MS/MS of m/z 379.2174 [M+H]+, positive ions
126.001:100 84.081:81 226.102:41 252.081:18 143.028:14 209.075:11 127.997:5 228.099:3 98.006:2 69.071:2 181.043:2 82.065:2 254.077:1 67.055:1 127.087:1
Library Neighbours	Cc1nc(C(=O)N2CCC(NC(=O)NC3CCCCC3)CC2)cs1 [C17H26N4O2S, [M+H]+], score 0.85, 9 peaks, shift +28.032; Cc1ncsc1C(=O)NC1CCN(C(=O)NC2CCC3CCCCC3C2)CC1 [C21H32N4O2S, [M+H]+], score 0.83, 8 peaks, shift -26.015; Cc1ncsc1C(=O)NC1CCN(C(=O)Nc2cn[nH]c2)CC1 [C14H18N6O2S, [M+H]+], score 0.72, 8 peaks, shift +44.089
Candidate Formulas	C13H29F3N4O5 (+3.0 ppm), C19H30N4O2S (+3.1 ppm), C15H30N4O7 (-3.5 ppm); 48 CHNOPSFCl formulas within 10 ppm
Formula	C19H30N4O2S
Fragments	226.102 C10H16N3OS+; 209.075 C10H13N2OS+; 143.028 C5H7N2OS+; 126.001 C5H4NOS+; 84.081 C5H10N+
Diagnostic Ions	84.081 = tetrahydropyridinium (piperidine type)
Smiles	C1CCCCCC(NC(=O)N2CCC(NC(=O)c3scnc3C)CC2)C1
Instrument	Bruker timsTOF Pro 2
Collision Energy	40 eV
Ccs	194.9
